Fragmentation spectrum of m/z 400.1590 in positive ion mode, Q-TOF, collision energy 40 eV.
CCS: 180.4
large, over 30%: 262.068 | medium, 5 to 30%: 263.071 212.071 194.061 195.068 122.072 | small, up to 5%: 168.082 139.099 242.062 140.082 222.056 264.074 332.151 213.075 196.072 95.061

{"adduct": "[M+H]+", "formula": "C20H19F2N5O2", "rdbe": "13", "groups": "amide; aniline nitrogen; benzene ring", "smiles": "O=C(NC1CCc2ncnn2C1)c1ccccc1Nc1ccc(OC(F)F)cc1", "name": "2-{[4-(difluoromethoxy)phenyl]amino}-N-{5H,6H,7H,8H-[1,2,4]triazolo[1,5-a]pyridin-6-yl}benzamide"}
